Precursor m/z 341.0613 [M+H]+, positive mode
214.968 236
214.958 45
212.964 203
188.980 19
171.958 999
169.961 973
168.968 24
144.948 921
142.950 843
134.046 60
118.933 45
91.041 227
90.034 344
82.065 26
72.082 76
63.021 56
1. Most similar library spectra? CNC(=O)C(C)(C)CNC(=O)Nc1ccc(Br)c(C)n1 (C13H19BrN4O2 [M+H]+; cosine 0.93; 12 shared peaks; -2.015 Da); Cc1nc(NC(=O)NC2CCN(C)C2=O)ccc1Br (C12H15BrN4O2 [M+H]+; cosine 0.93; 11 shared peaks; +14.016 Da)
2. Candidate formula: C13H17BrN4O2
3. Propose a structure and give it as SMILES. Cc1nc(NC(=O)NCC(=O)NCC2CC2)ccc1Br
4. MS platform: Bruker timsTOF Pro 2
5. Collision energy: 60 eV
6. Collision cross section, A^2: 174.2
